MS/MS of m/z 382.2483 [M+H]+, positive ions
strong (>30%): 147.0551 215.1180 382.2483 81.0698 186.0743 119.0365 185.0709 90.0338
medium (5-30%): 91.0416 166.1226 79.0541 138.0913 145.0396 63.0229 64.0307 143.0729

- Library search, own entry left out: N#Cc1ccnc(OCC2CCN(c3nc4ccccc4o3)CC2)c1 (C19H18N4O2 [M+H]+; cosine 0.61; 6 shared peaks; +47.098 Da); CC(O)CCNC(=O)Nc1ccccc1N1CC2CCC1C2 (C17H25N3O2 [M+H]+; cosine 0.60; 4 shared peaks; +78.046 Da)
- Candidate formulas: C20H35ClF3N (0.0 ppm), C15H35N5O4S (+0.1 ppm), C13H29F2N9O2 (-0.5 ppm), C23H31N3O2 (-1.6 ppm); 17 CHNOPSFCl formulas within 5 ppm
- Top-ranked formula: C23H31N3O2
- Parent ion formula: C23H32N3O2+
- MS2 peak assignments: 215.1180 C13H15N2O+; 185.0709 C11H9N2O+; 147.0551 C8H7N2O+; 119.0365 C7H5NO+; 81.0698 C6H9+
- Structural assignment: O=C(C(=O)Nc1ccc(N2CC3CCC2C3)cc1)N1CCC(C)(C2CC2)CC1
- Instrument: Orbitrap ID-X, MSn scans merged into one pseudo-MS2
- Collision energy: stepped or merged NCE 20/40/45/60
